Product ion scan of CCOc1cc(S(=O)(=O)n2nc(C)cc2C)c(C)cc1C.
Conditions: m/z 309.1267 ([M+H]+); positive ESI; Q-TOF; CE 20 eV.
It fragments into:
LARGE (above 30% of base peak): 121.0653 [C8H9O+],149.0968 [C10H13O+]
MEDIUM (5-30%): 177.1030,213.0584 [C10H13O3S+],309.1276 [C15H21N2O3S+]
SMALL (below 5%): 167.1070
CCS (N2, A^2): 170.6
